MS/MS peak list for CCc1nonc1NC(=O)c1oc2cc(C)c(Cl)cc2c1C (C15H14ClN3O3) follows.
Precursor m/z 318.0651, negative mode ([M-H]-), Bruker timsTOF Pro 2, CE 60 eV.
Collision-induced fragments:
mz,Height,Annotation
115.0571,93,C9H7-
143.0513,100,C10H7O-
151.0324,13,C9H8Cl-
177.0076,16,
179.0259,17,
191.0273,26,C11H8ClO-
247.0294,13,
Ion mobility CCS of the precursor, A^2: 176.6
